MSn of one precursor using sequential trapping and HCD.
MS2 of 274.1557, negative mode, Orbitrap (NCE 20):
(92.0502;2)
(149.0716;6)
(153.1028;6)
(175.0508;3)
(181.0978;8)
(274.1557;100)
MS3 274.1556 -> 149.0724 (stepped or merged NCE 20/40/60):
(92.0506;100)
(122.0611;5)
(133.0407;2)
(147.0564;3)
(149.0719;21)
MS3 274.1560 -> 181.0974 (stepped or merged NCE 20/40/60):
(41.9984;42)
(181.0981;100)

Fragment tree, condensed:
C15H20N3O2- -(C7H11NO)-> C8H9N2O-
C15H20N3O2- -(C6H7N)-> C9H13N2O2-
adduct: [M-H]-
formula: C15H21N3O2
smiles: Cc1ncccc1C(=O)NCC(=O)NC1CCCCC1
